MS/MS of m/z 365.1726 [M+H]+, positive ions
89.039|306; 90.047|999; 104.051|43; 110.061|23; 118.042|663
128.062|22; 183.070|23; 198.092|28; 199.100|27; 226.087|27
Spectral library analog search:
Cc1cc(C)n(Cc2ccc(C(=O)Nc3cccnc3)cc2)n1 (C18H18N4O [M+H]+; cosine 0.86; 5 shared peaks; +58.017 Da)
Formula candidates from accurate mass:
C19H20N6O2 (+1.5 ppm), C15H25F5O4 (-5.4 ppm), C27H21F (+7.1 ppm), C20H29O2PS (+7.5 ppm), C17H30Cl2N2O2 (-8.5 ppm); 75 CHNOPSFCl formulas within 10 ppm
Elemental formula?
C19H20N6O2
Notes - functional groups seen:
amide, benzene ring, pyridine, pyrrolidine
SMILES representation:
Cc1ccc(OCc2cccc(C(=O)N3CCCC3c3nnn[nH]3)c2)cn1
MS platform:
Bruker timsTOF Pro 2
CE:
60 eV
CCS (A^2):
180.0
